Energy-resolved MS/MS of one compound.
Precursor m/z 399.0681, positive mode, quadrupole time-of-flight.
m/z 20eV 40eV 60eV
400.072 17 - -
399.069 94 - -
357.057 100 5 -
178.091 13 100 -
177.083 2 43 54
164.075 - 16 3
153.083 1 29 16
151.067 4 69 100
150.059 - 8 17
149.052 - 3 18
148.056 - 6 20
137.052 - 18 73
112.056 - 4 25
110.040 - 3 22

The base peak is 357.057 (C16H16Cl2FN2O2+) when the collision energy is low and 151.067 (C8H8FN2+) when it is high.
adduct	[M+H]+
fragments	357.057 C16H16Cl2FN2O2+, 178.091 C10H11FN2+, 177.083 C10H10FN2+, 164.075 C9H9FN2+, 153.083 C8H10FN2+, 151.067 C8H8FN2+, 150.059 C8H7FN2+, 148.056 C9H7FN+
formula	C18H17Cl2FN2O3
smiles	O=C1CCN(CC(O)COc2c(Cl)cccc2Cl)c2ccc(F)cc2N1
